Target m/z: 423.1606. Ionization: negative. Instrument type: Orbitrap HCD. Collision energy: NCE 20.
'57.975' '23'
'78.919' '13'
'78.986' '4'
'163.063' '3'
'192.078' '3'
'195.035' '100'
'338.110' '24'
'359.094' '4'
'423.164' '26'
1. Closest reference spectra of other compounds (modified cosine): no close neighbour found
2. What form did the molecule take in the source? [M-H]-
3. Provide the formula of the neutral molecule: C21H24N6O2S
4. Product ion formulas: 195.035 C7H7N4OS-
5. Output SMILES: O=C(NCCc1c[nH]c2ccccc12)C1CCCN1c1nnc(N2CCCC2=O)s1
6. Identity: N-[2-(1H-indol-3-yl)ethyl]-1-[5-(2-oxopyrrolidin-1-yl)-1,3,4-thiadiazol-2-yl]pyrrolidine-2-carboxamide
